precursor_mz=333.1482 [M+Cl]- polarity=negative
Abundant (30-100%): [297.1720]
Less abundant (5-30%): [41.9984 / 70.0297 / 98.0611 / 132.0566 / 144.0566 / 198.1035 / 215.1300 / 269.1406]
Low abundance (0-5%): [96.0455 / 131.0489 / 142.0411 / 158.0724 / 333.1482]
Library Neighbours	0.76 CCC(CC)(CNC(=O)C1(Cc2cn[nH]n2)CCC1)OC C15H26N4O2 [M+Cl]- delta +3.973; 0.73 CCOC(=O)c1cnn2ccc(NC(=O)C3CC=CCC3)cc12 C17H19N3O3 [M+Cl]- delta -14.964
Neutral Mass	298.1794
Formula	C17H22N4O
Neutral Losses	ClH (hydrogen chloride) to 297.1720
Diagnostic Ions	41.9984 = cyanate
Groups	amide, benzene ring, piperidine, imidazole
Smiles	C1CCC1C(=O)NC1CCN(c2nc3ccccc3[nH]2)CC1
Instrument	Orbitrap ID-X, MSn scans merged into one pseudo-MS2
Collision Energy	NCE 15/20/40/60 merged
